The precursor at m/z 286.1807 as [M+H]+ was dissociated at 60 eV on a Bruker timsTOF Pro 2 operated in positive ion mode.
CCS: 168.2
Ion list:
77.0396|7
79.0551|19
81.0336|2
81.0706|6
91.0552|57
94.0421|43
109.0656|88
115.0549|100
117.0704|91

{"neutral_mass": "285.1729", "precursor_ion": "C18H24NO2+", "fragments": "117.0704 C9H9+, 115.0549 C9H7+, 109.0656 C7H9O+, 94.0421 C6H6O+, 91.0552 C7H7+", "diagnostic_ions": "91.0552 = benzyl/tropylium; 77.0396 = phenyl", "formula": "C18H23NO2", "rdbe": "8", "groups": "alcohol; tertiary amine; benzene ring; furan", "smiles": "CCc1ccc(CN(CCO)C2CCc3ccccc32)o1"}
